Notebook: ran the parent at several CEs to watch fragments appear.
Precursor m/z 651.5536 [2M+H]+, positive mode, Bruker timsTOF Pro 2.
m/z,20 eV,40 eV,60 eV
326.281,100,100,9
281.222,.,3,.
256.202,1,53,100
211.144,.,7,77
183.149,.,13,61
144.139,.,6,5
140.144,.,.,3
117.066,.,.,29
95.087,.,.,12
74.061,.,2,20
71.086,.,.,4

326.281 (C18H36N3O2+) dominates at low energy and 256.202 (C13H26N3O2+) at high energy.
- Fragment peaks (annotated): 326.281 C18H36N3O2+, 256.202 C13H26N3O2+, 211.144 C11H19N2O2+, 183.149 C10H19N2O+, 117.066 C4H9N2O2+, 95.087 C7H11+, 74.061 C3H8NO+
- Neutral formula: C18H35N3O2
- Predicted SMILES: CCC(C)(C)OC1CN(C(=O)NC2CCC(CN(C)C)CC2)C1
